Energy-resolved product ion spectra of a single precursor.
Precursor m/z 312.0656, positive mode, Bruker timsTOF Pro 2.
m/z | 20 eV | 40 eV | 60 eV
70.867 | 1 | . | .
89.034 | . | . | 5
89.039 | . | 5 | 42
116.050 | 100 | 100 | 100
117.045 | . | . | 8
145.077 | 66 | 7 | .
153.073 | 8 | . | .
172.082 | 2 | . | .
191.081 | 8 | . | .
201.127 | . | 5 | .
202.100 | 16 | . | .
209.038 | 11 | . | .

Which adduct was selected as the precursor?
[M+H]+
Formula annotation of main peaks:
209.038 C9H9N2O2S+; 116.050 C8H6N+; 89.039 C7H5+
Deduce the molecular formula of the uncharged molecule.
C12H13N3O5S
Proposed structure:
N#Cc1ccc(CS(=O)(=O)NCC(=O)NCC(=O)O)cc1
